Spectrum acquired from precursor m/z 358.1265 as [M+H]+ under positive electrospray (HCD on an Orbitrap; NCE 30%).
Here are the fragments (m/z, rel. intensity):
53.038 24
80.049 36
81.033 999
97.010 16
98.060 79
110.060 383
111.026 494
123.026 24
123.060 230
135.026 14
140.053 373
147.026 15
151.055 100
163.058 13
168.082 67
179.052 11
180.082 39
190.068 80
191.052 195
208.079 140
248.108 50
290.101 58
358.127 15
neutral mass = 357.1199
precursor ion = C20H21FNO2S+
fragments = 208.079 C11H14NOS+; 191.052 C11H11OS+; 151.055 C9H8FO+; 140.053 C7H10NS+; 123.060 C8H8F+; 111.026 C6H7S+; 110.060 C6H8NO+; 81.033 C5H5O+
formula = C20H20FNO2S
rdbe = 11
groups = amide; benzene ring; furan; thiophene; aryl fluoride
smiles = c1cccc(CCC(=O)N(CCc2cccs2)Cc2ccoc2)c1F
